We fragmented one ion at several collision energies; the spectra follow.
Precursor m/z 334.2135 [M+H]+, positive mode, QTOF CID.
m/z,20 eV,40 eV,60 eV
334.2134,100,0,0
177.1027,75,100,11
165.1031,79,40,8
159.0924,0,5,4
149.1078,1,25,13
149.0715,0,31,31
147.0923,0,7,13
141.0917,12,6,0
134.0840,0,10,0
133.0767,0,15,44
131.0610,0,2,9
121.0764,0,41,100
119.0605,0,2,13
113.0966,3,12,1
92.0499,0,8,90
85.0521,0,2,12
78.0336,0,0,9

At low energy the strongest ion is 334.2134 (C18H28N3O3+), but at high energy 121.0764 (C7H9N2+) outgrows it.
1. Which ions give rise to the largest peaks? 177.1027 C10H13N2O+; 165.1031 C9H13N2O+; 149.1078 C9H13N2+; 149.0715 C8H9N2O+; 147.0923 C9H11N2+; 141.0917 C8H13O2+; 133.0767 C8H9N2+; 121.0764 C7H9N2+
2. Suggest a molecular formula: C18H27N3O3
3. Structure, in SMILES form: CCC1OCCCC1C(=O)NCc1cccnc1N1CCOCC1
